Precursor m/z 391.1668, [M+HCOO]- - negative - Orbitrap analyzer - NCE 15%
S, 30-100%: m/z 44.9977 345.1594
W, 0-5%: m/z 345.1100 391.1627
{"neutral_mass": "346.1681", "formula": "C22H22N2O2", "precursor_ion": "C23H23N2O4-", "fragments": "345.1594 C22H21N2O2-", "smiles": "CC(=O)Nc1ccc(C)c(C(=O)NC(C)c2cccc3ccccc23)c1", "name": "PLpro inhibitor"}
